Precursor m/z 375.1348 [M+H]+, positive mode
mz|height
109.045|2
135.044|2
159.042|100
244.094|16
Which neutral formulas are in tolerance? C17H21F3N2O2S (-0.2 ppm), C15H18N8O2S (+0.5 ppm), C9H24Cl2N10S (-2.1 ppm), C13H23N6O3PS (-3.9 ppm), C12H24F2N4O3S2 (+4.6 ppm); 57 CHNOPSFCl formulas within 5 ppm. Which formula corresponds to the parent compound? C17H21F3N2O2S. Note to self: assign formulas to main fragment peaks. 244.094 C12H13F3NO+, 159.042 C8H6F3+. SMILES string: O=C(C1CN(Cc2ccccc2C(F)(F)F)CCO1)N1CCSCC1. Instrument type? Orbitrap ID-X. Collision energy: NCE 60%.
